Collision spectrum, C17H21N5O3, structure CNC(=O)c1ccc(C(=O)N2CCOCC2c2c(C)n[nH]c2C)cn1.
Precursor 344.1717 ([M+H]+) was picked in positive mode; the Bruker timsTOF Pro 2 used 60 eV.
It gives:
Big peaks [> 30 %]: 78.0347 80.0505 106.0295 108.0450 118.0553 123.0559 132.0688 172.0874.
